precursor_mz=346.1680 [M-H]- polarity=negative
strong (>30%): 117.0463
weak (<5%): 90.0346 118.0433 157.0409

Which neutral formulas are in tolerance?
C9H26FN7O4S (+0.5 ppm), C20H21N5O (+1.9 ppm), C19H26ClN3O (-3.4 ppm), C17H31ClNO2P (-8.1 ppm), C20H26FNOS (+9.7 ppm); 40 CHNOPSFCl formulas within 10 ppm
Based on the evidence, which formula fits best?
C20H21N5O
What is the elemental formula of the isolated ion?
C20H20N5O-
Product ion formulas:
157.0409 C9H5N2O-, 117.0463 C7H5N2-
List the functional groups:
amide, secondary amine, nitrile, benzene ring, imidazole
Inferred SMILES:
CCn1c(C(C)NCC(=O)Nc2ccc(C#N)cc2)nc2ccccc21
Which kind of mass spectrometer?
Bruker timsTOF Pro 2
Which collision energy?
60 eV
Collision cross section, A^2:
190.2
